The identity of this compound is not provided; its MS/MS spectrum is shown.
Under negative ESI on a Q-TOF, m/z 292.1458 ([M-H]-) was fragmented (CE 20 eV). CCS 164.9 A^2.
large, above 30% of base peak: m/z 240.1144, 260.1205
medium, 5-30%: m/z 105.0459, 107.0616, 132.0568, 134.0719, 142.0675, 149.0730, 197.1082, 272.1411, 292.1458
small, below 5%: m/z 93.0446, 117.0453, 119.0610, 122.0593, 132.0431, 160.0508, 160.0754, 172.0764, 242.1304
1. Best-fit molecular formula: C15H20FN3O2
2. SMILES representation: COC1CC(c2ncc[nH]2)N(C(=O)C(F)=C2CCCC2)C1
